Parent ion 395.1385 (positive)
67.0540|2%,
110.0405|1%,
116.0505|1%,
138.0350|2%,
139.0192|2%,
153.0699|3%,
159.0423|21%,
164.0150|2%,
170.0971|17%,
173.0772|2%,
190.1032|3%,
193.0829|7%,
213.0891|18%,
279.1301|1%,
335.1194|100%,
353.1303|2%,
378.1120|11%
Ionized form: [M+H]+. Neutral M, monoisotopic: 394.1304. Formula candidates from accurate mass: C20H18F4N2O2 (+2.0 ppm), C11H28Cl2N6O3S (-2.1 ppm), C11H20FN8O5P (+8.6 ppm); 155 CHNOPSFCl formulas within 10 ppm. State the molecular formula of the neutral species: C20H18F4N2O2. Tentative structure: NC(=O)c1cc(NC(=O)C2(c3cccc(C(F)(F)F)c3)CCCC2)ccc1F. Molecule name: 2-fluoro-5-{1-[3-(trifluoromethyl)phenyl]cyclopentaneamido}benzamide. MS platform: Bruker timsTOF Pro 2. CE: 40 eV. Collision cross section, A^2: 195.5.
